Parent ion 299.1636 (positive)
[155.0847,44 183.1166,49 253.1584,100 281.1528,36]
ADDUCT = [M+H-H2O]+
NEUTRAL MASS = 316.1675
CANDIDATE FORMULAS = C17H26F2OS (-1.1 ppm), C19H24O4 (-1.8 ppm), C11H26ClFN4O3 (-2.7 ppm), C10H23F3N6S (+3.8 ppm); 15 CHNOPSFCl formulas within 5 ppm
FORMULA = C19H24O4
NEUTRAL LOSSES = CH2O2 (formic acid (or H2O + CO)) to 253.1584
CLASS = Organic acids and derivatives > Carboxylic acids and derivatives > Dicarboxylic acids and derivatives
GROUPS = lactone, alcohol
NAME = 11a-Hydroxy-4,4,9-trimethyl-9-vinyl-1,2,3,4,9,10,11,11a-octahydrodibenzo[c,e]oxepine-5,7-dione
SMILES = C=CC1(C)C=C2C(=O)OC(=O)C3=C(CCCC3(C)C)C2(O)CC1
INSTRUMENT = Orbitrap ID-X
COLLISION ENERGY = NCE 30
